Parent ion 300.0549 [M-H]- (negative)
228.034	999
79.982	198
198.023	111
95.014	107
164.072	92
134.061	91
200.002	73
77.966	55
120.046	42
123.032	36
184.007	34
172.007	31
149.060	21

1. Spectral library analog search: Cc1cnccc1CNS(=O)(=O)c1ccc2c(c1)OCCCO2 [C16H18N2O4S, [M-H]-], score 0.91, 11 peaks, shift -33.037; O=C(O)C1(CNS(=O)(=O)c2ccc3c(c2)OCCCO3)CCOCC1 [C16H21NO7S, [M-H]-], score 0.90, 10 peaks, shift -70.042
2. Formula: C12H15NO6S
3. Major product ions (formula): 228.034 C9H10NO4S-; 200.002 C7H6NO4S-; 198.023 C8H8NO3S-; 184.007 C7H6NO3S-; 172.007 C6H6NO3S-; 79.982 H2NO2S-; 77.966 NO2S-
4. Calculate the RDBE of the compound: 6
5. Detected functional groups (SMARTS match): carboxylic acid, sulfonamide, benzene ring
6. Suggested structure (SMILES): O1CCCOc2cc(S(=O)(=O)NCCC(=O)O)ccc21
7. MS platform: Bruker timsTOF Pro 2
8. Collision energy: 40 eV
9. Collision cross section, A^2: 159.2
